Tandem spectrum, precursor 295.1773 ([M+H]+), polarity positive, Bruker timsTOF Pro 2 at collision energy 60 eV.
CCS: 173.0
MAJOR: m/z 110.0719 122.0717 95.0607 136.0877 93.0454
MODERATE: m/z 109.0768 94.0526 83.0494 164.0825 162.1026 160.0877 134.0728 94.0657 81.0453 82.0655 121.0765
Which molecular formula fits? C14H22N4O3. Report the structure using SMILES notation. CCOCC(=O)NC1CCOCC1Nc1ccnc(C)n1.
